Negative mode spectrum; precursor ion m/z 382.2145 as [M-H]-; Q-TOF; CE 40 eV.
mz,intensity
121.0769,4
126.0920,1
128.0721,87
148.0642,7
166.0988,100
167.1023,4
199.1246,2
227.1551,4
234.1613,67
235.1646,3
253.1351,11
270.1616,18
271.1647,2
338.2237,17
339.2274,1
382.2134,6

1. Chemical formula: C22H29N3O3
2. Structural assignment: C(c1ccc(C)cc1)n1nc(C)c(CCC(=O)N2CCC(C)(C(=O)O)C2)c1C
